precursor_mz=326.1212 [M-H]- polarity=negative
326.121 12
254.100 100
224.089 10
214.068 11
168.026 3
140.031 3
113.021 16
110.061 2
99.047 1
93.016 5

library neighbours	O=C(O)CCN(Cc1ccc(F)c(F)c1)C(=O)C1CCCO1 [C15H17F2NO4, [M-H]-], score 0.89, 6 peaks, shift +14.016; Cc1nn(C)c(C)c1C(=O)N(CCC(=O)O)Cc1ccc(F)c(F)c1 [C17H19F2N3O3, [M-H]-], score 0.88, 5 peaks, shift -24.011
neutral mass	327.1282
candidate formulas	C16H19F2NO4 (+0.8 ppm), C19H21NO2S (-2.5 ppm), C19H18FNO3 (+4.3 ppm), C12H26NO5PS (+4.7 ppm), C15H17N7S (+5.7 ppm); 44 CHNOPSFCl formulas within 10 ppm
formula	C16H19F2NO4
rdbe	7
smiles	O=C(O)CCN(Cc1ccc(F)c(F)c1)C(=O)C1CCCOC1
instrument	Bruker timsTOF Pro 2
collision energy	20/40/60 eV combined
ccs	179.2
